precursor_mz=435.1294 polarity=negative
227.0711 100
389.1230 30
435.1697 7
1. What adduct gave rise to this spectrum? [M+HCOO]-
2. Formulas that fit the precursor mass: C15H27N4O2PS2 (-0.3 ppm), C20H22O8 (-0.7 ppm), C15H22F4O7 (+2.6 ppm); 74 CHNOPSFCl formulas within 5 ppm
3. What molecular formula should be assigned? C20H22O8
4. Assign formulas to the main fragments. 389.1230 C20H21O8-, 227.0711 C14H11O3-
5. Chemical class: Stilbenes / Stilbene glycosides
6. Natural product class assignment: Shikimates and Phenylpropanoids / Stilbenoids
7. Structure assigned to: Resveratrol 3-Glucoside
8. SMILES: OCC1OC(Oc2cc(O)cc(C=Cc3ccc(O)cc3)c2)C(O)C(O)C1O
9. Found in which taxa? Vitis vinifera, Picea sitchensis, Picea obovata, Picea koraiensis and 44 more
10. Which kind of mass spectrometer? Orbitrap ID-X
11. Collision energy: NCE 20%
